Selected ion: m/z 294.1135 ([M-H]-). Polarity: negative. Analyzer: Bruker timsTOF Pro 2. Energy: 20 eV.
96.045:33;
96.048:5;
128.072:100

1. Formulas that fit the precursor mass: C15H18FNO4 (-4.1 ppm), C12H19F2NO5 (-8.0 ppm), C9H22N5O2PS (-8.2 ppm); 30 CHNOPSFCl formulas within 10 ppm
2. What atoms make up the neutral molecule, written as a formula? C15H18FNO4
3. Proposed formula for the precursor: C15H17FNO4-
4. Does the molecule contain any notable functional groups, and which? carboxylic acid, amide, methoxy, benzene ring, aryl fluoride
5. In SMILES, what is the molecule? OC(=O)C(CNC(=O)C1CC(OC)C1)c1ccc(F)cc1
